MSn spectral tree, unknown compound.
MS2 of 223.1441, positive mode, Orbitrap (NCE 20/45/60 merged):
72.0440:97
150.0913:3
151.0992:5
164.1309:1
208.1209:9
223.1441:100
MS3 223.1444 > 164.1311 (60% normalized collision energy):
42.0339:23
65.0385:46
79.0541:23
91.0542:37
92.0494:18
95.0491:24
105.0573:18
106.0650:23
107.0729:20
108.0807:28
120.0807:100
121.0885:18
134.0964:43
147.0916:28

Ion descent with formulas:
C12H19N2O2+ -(C2H3O2)-> C10H16N2+
Adduct	[M]+
Formula	C12H19N2O2+
Smiles	CN(C)C(=O)Oc1cccc([N+](C)(C)C)c1
Name	Neostigmine
